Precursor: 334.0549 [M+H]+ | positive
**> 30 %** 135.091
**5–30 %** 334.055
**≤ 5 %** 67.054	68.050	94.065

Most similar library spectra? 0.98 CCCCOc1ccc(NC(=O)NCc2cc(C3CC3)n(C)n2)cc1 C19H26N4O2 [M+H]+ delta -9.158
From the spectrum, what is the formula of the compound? C15H16BrN3O
Mass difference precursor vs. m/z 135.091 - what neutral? C7H6BrNO
2D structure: Brc1cccc(C(=O)NCc2cc(C3CC3)n(C)n2)c1
Which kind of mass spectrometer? Orbitrap ID-X
Energy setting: merged NCE 20/30/60
